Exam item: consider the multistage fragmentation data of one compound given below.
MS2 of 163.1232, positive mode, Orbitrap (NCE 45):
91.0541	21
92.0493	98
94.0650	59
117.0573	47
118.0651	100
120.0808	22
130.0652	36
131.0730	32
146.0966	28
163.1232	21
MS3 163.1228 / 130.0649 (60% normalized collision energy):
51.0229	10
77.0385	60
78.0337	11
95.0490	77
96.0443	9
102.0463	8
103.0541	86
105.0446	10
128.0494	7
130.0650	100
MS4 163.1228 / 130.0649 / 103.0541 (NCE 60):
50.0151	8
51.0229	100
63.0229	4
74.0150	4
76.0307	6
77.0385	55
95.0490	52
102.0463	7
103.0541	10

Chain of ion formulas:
C10H15N2+, minus CH7N gives C9H8N+, minus CHN gives C8H7+
adduct	[M+H]+
formula	C10H14N2
smiles	c1cncc(C2CCCCN2)c1
name	3-(piperidin-2-yl)pyridine
